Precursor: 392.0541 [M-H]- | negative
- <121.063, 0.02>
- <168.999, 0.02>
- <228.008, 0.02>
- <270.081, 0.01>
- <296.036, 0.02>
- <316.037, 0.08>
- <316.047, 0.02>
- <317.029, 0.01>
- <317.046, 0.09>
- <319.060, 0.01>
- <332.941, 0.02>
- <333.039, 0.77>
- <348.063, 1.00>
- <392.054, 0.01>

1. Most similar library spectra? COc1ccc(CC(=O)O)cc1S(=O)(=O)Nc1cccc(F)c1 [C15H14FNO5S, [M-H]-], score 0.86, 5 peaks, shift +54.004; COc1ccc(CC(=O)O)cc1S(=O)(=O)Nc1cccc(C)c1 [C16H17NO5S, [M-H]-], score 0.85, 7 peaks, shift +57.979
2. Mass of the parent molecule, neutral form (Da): 393.0606
3. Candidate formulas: C14H14F3N3O5S (+1.9 ppm), C11H22Cl2N3O6P (-2.4 ppm), C20H10ClF2N5 (+5.3 ppm), C15H15F3NO6P (+6.3 ppm); 187 CHNOPSFCl formulas within 10 ppm
4. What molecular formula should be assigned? C14H14F3N3O5S
5. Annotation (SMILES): n1c(C(F)(F)F)c(NS(=O)(=O)c2cc(CC(=O)O)ccc2OC)cn1C
6. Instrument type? Bruker timsTOF Pro 2
7. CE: 20 eV
8. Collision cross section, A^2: 186.3
